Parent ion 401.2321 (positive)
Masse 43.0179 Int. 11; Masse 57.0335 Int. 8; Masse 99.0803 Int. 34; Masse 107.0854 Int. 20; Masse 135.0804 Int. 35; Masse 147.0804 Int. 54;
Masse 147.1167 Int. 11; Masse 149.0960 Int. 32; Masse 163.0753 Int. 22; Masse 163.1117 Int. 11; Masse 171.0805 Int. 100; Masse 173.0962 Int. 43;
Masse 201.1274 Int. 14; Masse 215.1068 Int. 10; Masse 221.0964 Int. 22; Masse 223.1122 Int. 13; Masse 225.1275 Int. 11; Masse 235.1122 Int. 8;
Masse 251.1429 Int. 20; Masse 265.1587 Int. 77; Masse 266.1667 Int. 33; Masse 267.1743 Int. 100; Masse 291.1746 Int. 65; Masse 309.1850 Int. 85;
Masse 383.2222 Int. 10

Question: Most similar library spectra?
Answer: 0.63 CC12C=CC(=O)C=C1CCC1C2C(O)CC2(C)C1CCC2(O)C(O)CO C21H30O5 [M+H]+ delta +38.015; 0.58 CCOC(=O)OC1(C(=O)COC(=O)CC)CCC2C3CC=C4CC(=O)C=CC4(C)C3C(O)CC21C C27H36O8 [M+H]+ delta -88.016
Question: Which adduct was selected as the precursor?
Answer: [M+H]+
Question: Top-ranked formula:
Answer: C24H32O5
Question: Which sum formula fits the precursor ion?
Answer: C24H33O5+
Question: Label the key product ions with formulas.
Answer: 309.1850 C21H25O2+; 267.1743 C19H23O+; 171.0805 C12H11O+
Question: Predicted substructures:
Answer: ester, ketone, alcohol, steroid-type tetracycle
Question: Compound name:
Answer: deprodone propionate
Question: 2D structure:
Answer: CCC(=O)OC1(C(C)=O)CCC2C3CCC4=CC(=O)C=CC4(C)C3C(O)CC21C
Question: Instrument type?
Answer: Orbitrap ID-X
Question: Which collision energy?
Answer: 20% (normalized)
